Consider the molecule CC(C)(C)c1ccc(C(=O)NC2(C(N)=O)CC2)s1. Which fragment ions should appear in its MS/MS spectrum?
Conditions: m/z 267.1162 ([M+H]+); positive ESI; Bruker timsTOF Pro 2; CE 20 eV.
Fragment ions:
0-5%:
116.056,135.105
5-30%:
228.038,231.057
30-100%:
222.096 [C12H16NOS+],250.090 [C13H16NO2S+]
CCS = 239.0
